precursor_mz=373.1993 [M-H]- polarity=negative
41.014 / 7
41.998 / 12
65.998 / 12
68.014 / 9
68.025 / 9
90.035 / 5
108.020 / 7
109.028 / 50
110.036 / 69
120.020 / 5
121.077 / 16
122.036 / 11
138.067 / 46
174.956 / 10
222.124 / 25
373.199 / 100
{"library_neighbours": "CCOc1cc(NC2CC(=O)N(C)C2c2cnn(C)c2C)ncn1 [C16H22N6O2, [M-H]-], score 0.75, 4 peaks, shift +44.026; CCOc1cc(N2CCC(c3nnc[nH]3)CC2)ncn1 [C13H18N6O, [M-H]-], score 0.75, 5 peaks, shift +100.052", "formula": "C18H26N6O3", "smiles": "CCOc1cc(NCC2CC(=O)N(CCOC)C2c2cnn(C)c2)ncn1", "instrument": "Orbitrap ID-X, MSn scans merged into one pseudo-MS2", "collision_energy": "stepped or merged NCE 20/30/40/60"}
